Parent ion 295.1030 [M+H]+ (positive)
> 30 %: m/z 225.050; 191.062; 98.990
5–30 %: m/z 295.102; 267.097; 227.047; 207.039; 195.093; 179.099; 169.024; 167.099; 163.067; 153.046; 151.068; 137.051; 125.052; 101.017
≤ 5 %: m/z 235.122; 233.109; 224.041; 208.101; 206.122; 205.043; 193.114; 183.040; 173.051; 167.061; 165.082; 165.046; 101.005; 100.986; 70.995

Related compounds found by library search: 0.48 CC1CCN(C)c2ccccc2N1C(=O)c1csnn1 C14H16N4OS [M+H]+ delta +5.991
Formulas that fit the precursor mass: C8H18F3N2O4P (+0.3 ppm), C11H18O9 (+2.2 ppm), C13H15FN4OS (+2.3 ppm), C8H10F4N8 (-2.5 ppm), C16H14N4S (+6.1 ppm); 37 CHNOPSFCl formulas within 10 ppm
Provide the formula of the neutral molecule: C13H15FN4OS
Give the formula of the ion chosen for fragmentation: C13H16FN4OS+
Give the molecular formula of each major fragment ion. 179.099 C10H12FN2+; 163.067 C9H8FN2+; 153.046 C7H6FN2O+; 151.068 C8H8FN2+; 125.052 C6H6FN2+
DBE: 8
Which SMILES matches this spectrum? Cc1nnsc1C(=O)Nc1ccc(F)cc1NC(C)C
MS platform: Bruker timsTOF Pro 2
Collision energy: 20 eV
Collision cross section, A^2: 166.3
